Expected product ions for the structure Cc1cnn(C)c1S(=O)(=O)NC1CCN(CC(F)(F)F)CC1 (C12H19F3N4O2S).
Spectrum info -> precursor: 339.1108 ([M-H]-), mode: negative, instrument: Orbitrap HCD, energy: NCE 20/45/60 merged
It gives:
mz,intensity,formula
339.1107,100,C12H18F3N4O2S-
63.9620,23,O2S-
95.0610,13,C5H7N2-
159.0228,11,C5H7N2O2S-
174.0337,11,C5H8N3O2S-
64.9698,8,HO2S-
269.1074,6,C11H17N4O2S-
251.0602,5,
319.1042,5,C12H17F2N4O2S-
77.9650,4,NO2S-
68.0501,4,C4H6N-
271.0666,3,C10H12FN4O2S-
200.0494,2,C7H10N3O2S-
